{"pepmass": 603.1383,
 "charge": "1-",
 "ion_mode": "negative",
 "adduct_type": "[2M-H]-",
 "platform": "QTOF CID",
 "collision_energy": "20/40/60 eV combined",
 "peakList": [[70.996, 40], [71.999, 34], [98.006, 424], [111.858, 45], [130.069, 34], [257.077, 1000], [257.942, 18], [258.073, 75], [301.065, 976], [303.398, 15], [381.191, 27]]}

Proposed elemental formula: C15H14N2O3S. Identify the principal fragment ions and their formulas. 301.065 C15H13N2O3S-, 98.006 C4H4NS-. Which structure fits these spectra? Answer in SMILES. Cc1ncsc1C(=O)NC1(C(=O)O)CCc2ccccc21.
